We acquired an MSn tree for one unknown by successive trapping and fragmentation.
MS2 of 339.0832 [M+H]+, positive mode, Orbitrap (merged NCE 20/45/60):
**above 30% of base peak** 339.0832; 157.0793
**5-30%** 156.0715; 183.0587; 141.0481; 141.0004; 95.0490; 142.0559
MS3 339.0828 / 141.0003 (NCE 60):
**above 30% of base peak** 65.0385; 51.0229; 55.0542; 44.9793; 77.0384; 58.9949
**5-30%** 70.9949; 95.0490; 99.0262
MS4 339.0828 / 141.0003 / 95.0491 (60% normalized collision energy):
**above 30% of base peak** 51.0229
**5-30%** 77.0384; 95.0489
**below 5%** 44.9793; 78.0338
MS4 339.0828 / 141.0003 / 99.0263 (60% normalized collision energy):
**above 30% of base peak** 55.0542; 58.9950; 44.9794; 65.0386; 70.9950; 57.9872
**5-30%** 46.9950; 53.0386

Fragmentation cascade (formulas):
C15H19N2O3S2+, minus C9H14N2OS gives C6H5O2S+
{"formula": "C15H18N2O3S2", "smiles": "CC(C)(C)c1csc(NC(=O)CS(=O)(=O)c2ccccc2)n1"}
